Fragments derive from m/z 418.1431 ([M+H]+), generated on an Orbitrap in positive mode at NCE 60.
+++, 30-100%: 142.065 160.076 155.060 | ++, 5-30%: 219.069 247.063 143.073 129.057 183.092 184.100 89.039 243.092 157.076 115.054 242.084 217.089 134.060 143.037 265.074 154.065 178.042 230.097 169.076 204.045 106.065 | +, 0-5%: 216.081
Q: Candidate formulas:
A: C20H23N3O5S (0.0 ppm), C23H20ClN5O (+0.4 ppm), C16H26ClF2NO7 (-1.8 ppm), C13H25F6N3OS2 (+3.6 ppm), C24H15N7O (+4.8 ppm); 81 CHNOPSFCl formulas within 5 ppm
Q: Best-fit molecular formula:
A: C23H20ClN5O
Q: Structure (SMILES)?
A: Cc1nn(Cc2cccc(C(=O)NN=Cc3cccc4cccnc34)c2)c(C)c1Cl
Q: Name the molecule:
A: 3-[(4-chloro-3,5-dimethyl-1H-pyrazol-1-yl)methyl]-N'-(8-quinolinylmethylene)benzohydrazide
